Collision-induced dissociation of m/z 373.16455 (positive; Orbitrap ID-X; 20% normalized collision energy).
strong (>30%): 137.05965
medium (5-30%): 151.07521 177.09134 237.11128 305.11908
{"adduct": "[M+H]+", "neutral_mass": "372.1573", "precursor_ion": "C21H25O6+", "fragments": "237.11128 C13H17O4+, 177.09134 C11H13O2+, 151.07521 C9H11O2+, 137.05965 C8H9O2+", "formula": "C21H24O6", "rdbe": "10", "class": "Lignans, neolignans and related compounds > Furanoid lignans > Tetrahydrofuran lignans", "np_class": "Shikimates and Phenylpropanoids > Lignans", "groups": "lactone; phenol; methoxy; benzene ring", "smiles": "c1cc(O)c(OC)cc1CC1C(=O)OCC1Cc1ccc(OC)c(OC)c1", "name": "Arctigenin"}
